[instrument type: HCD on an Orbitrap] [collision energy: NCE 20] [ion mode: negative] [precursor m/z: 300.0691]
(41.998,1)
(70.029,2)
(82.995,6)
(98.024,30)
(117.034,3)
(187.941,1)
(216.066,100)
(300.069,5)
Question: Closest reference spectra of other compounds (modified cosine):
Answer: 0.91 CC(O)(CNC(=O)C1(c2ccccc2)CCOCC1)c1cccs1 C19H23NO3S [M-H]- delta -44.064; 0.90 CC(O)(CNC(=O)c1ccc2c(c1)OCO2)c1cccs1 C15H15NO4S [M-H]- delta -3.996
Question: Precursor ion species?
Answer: [M-H]-
Question: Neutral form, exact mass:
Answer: 301.0773
Question: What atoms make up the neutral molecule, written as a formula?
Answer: C16H15NO3S
Question: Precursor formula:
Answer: C16H14NO3S-
Question: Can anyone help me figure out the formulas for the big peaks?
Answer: 216.066 C12H10NO3-, 98.024 C4H4NO2-, 82.995 C4H3S-
Question: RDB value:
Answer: 10
Question: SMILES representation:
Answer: CC(O)(CNC(=O)c1cc2ccccc2o1)c1cccs1
